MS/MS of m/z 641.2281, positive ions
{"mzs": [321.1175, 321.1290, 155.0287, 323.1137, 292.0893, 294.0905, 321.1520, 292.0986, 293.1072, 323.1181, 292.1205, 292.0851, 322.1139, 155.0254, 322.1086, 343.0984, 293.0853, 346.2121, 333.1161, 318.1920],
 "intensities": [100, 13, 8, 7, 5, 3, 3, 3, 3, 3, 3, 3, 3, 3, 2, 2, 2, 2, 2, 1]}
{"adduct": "[2M+H]+", "formula": "C15H17FN4OS", "instrument": "Bruker timsTOF Pro 2", "collision_energy": "40 eV", "ccs": "243.1"}
